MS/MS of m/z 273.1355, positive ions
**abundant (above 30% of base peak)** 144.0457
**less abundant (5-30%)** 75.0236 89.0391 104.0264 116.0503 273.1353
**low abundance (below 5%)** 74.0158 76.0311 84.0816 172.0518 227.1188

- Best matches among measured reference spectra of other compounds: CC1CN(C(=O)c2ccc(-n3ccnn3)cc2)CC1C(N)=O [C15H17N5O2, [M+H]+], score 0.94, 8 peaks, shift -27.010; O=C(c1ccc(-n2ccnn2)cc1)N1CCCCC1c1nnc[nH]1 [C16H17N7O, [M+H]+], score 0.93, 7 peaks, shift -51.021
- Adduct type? [M+H]+
- Candidate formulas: C14H16N4O2 (+3.3 ppm), C10H22ClFN2O3 (-7.6 ppm), C11H22F2O3S (+9.0 ppm); 19 CHNOPSFCl formulas within 10 ppm
- Composition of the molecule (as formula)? C14H16N4O2
- Determine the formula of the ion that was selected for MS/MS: C14H17N4O2+
- Peak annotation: 172.0518 C9H6N3O+, 144.0457 C9H6NO+, 116.0503 C8H6N+, 89.0391 C7H5+, 84.0816 C5H10N+, 76.0311 C6H4+, 75.0236 C6H3+
- Write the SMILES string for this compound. O=C(c1ccc(-n2ccnn2)cc1)N1CCCC1CO
- MS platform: Bruker timsTOF Pro 2
- Energy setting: stepped 20/40/60 eV
